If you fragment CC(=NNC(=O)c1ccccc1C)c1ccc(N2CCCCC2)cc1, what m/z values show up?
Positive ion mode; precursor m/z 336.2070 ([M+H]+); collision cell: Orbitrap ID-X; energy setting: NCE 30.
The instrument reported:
mz,intensity,formula
98.096,508,
119.049,103,C8H7O+
160.112,77,C11H14N+
162.128,44,C11H16N+
186.128,67,C13H16N+
201.139,999,C13H17N2+
251.118,120,C16H15N2O+
336.207,300,C21H26N3O+
